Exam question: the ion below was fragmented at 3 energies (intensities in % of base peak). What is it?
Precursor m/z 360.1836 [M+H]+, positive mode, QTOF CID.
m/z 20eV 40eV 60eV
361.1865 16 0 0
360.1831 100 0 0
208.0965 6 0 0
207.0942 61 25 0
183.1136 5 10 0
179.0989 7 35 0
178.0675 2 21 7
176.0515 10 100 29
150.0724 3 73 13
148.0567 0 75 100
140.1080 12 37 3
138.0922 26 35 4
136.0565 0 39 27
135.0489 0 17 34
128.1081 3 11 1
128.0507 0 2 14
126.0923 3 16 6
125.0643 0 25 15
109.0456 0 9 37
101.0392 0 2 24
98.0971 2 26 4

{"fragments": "183.1136 C9H15N2O2+; 140.1080 C8H14NO+; 128.1081 C7H14NO+; 126.0923 C7H12NO+; 109.0456 C7H6F+; 98.0971 C6H12N+", "formula": "C18H22FN5O2", "smiles": "Cc1cc(F)ccc1-n1cc(C(=O)NCC2CN(C3CC3)CCO2)nn1", "name": "N-[(4-cyclopropylmorpholin-2-yl)methyl]-1-(4-fluoro-2-methylphenyl)-1H-1,2,3-triazole-4-carboxamide"}
